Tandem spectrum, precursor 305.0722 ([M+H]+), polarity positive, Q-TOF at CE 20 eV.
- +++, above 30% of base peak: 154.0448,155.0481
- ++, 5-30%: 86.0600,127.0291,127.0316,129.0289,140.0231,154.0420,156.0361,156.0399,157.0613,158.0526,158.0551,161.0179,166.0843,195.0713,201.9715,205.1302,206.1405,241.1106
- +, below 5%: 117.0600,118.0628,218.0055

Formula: C12H17ClN2O3S
Degree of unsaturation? 5
Can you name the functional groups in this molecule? aniline nitrogen; sulfonamide; benzene ring; morpholine; aryl chloride
Tentative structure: CCc1ccc(NS(=O)(=O)N2CCOCC2)cc1Cl
Identity: N-(3-chloro-4-ethylphenyl)morpholine-4-sulfonamide
